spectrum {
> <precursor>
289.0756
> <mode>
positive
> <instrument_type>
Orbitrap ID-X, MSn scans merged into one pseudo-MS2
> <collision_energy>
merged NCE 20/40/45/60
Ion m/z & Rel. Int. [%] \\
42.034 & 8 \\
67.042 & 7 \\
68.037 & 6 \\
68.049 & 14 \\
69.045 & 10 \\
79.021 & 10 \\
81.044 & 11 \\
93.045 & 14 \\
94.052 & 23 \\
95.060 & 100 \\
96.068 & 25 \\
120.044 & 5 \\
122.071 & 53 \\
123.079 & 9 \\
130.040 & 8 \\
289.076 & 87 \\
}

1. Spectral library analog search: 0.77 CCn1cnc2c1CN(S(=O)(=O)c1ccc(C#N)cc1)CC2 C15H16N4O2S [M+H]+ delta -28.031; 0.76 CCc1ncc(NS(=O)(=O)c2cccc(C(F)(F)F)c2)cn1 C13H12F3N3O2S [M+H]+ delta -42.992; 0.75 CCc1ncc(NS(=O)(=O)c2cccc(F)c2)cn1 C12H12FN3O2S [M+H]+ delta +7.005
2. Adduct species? [M+H]+
3. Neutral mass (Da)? 288.0681
4. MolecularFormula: C13H12N4O2S
5. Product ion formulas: 122.071 C6H8N3+; 96.068 C5H8N2+; 95.060 C5H7N2+; 94.052 C5H6N2+; 93.045 C5H5N2+
6. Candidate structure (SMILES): N#Cc1ccc(S(=O)(=O)N2CCn3nccc3C2)cc1
